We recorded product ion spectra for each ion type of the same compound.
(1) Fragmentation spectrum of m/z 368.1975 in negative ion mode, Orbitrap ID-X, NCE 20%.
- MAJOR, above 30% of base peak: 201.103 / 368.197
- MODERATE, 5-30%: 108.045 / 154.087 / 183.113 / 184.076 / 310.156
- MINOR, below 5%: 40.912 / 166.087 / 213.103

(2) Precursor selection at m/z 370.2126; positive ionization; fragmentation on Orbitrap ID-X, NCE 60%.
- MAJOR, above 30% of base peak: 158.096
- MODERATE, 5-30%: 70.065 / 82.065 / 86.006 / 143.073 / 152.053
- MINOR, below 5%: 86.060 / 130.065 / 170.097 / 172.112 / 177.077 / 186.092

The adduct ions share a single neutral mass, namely 369.2048 from 368.1975 as [M-H]-; 369.2053 from 370.2126 as [M+H]+.
1. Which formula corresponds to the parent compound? C21H27N3O3
2. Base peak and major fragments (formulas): from the [M+H]+ precursor, 158.096 C11H12N+, 143.073 C10H9N+, 82.065 C5H8N+, 70.065 C4H8N+
3. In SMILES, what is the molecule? C(C(=O)N1CCC2(CC1)NC(=O)C(CC)O2)c1c[nH]c2c(CC)cccc12
